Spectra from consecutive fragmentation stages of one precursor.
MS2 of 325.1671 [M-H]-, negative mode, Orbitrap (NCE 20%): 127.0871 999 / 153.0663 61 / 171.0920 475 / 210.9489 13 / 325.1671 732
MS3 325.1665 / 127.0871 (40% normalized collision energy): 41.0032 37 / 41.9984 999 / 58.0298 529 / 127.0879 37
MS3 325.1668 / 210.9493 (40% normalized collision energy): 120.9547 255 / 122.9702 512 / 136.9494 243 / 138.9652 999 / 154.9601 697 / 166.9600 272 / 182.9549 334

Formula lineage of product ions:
C18H21N4O2-, minus C12H10N2O gives C6H11N2O-
1. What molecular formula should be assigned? C18H22N4O2
2. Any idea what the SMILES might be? CCc1cc(NC(=O)N2CCCC(C(N)=O)C2)c2ccccc2n1
3. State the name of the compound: N1-(2-ethylquinolin-4-yl)piperidine-1,3-dicarboxamide
